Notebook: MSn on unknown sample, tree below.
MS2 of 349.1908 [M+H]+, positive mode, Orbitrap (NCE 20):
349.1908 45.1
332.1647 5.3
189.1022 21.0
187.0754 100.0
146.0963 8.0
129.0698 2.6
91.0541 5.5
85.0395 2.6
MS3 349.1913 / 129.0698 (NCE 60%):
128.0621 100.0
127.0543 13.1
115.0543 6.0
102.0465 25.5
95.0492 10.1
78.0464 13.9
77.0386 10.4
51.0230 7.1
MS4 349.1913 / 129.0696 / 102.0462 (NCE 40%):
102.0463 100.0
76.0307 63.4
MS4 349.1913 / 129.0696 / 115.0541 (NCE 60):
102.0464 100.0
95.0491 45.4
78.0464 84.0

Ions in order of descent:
C22H25N2O2+, minus C12H16N2O2 gives C10H9+, minus C2H3 gives C8H6+
C22H25N2O2+, minus C12H16N2O2 gives C10H9+, minus CH2 gives C9H7+
formula: C22H24N2O2
smiles: c1(C)ccc(C)c2c(C)c(C(=O)N3CC(N)C(c4ccccc4)C3)oc12
